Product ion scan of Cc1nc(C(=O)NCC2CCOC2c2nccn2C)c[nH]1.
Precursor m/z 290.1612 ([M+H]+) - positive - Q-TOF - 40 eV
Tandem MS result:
over 30%: m/z 153.103 [C8H13N2O+],135.092 [C8H11N2+],109.040 [C5H5N2O+]
5 to 30%: m/z 165.103 [C9H13N2O+],147.092 [C9H11N2+],134.084 [C8H10N2+],133.077 [C8H9N2+],123.092 [C7H11N2+],122.084 [C7H10N2+],95.061 [C5H7N2+],83.050 [C5H7O+]
